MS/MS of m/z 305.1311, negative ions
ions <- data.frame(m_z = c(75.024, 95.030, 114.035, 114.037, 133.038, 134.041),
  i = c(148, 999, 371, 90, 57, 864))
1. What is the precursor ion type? [M-H]-
2. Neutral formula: C16H19FN2O3
3. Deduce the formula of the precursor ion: C16H18FN2O3-
4. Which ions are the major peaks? 134.041 C8H5FN-, 114.035 C8H4N-, 95.030 C6H4F-, 75.024 C6H3-
5. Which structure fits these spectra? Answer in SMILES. O=C(NCC(=O)N1CC2(CCOCC2)C1)c1cccc(F)c1
6. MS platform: Bruker timsTOF Pro 2
7. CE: 60 eV
8. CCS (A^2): 173.9
